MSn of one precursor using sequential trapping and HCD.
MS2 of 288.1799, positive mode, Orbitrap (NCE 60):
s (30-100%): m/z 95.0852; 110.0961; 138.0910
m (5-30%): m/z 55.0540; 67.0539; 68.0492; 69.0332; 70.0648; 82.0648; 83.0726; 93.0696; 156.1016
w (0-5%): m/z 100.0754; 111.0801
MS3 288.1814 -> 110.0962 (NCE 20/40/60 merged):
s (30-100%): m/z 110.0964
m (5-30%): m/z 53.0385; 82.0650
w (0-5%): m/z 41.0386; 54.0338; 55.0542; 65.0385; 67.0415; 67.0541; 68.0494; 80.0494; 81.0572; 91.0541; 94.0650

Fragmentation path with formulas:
C14H26NO5+ -(C7H14O5)-> C7H12N+
- So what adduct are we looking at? [M+H]+
- Identify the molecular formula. C14H25NO5
- Structure, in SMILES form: COC(C(C)C(=O)O)C1CCCN1C(=O)OC(C)(C)C
